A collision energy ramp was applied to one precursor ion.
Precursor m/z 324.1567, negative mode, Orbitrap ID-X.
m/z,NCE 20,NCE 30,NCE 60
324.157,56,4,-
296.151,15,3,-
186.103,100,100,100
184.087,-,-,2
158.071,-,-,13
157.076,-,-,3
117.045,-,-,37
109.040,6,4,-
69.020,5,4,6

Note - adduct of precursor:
[M-H]-
Main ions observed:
186.103 C11H12N3-, 158.071 C9H8N3-, 117.045 C7H5N2-
Elemental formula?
C16H19N7O
Elucidated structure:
O=C(CCCn1cnnn1)N1CCCC1c1nc2ccccc2[nH]1
